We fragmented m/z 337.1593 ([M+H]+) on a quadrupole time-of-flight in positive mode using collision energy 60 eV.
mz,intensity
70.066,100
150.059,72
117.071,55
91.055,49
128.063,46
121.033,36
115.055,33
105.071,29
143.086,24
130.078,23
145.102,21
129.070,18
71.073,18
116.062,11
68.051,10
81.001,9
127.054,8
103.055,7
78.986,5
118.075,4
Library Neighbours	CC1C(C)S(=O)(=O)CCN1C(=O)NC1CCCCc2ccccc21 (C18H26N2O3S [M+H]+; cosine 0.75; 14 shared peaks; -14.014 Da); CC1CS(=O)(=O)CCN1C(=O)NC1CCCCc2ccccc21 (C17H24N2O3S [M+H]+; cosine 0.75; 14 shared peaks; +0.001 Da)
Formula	C17H24N2O3S
Precursor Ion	C17H25N2O3S+
Smiles	N1(C(=O)NCC2(C)Cc3ccccc3C2)CCC(S(C)(=O)=O)C1
